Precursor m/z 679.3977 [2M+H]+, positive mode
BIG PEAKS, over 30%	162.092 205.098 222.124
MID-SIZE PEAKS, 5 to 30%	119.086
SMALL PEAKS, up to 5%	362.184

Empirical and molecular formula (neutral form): C20H25N3O2. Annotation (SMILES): C(C)(NC(=O)NC(C)c1cccc(NC(C)=O)c1)c1ccc(C)cc1. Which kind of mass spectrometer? Bruker timsTOF Pro 2. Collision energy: 40 eV. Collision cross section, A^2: 259.0.
